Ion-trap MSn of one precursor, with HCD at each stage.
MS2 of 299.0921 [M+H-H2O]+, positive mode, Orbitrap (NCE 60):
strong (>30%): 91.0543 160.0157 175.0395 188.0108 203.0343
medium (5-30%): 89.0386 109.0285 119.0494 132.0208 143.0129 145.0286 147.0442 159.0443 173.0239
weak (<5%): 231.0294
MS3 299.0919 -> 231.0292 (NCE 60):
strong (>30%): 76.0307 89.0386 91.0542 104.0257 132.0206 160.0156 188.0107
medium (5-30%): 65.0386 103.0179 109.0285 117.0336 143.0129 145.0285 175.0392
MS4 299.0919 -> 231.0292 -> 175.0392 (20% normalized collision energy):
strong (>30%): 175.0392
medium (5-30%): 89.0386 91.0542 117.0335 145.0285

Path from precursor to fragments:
C17H15O5+ -(C5H8)-> C12H7O5+ -(C2O2)-> C10H7O3+
1. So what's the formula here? C17H16O6
2. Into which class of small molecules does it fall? Phenylpropanoids and polyketides > Coumarins and derivatives > Furanocoumarins
3. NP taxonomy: Shikimates and Phenylpropanoids > Coumarins > Furocoumarins
4. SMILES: C=C(C)C(O)COc1c2ccoc2c(OC)c2oc(=O)ccc12
5. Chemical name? Apaensin
6. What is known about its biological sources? Angelica dahurica
